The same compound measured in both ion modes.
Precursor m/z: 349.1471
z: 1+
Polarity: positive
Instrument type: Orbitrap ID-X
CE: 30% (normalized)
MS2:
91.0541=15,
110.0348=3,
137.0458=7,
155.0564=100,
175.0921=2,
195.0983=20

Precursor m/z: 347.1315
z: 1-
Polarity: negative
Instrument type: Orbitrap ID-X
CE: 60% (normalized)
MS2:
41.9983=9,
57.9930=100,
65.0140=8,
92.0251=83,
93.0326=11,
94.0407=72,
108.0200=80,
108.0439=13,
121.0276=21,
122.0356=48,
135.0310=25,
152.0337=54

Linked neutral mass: 348.1398 from 349.1471 as [M+H]+, 348.1388 from 347.1315 as [M-H]-
1. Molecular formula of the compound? C17H18F2N4O2
2. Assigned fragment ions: from the [M+H]+ precursor, 195.0983 C12H13F2+; 155.0564 C5H7N4O2+; 137.0458 C5H5N4O+; 91.0541 C7H7+
3. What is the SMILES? O=C(NO)c1cnc(NC2(c3ccccc3)CCC(F)(F)CC2)nc1
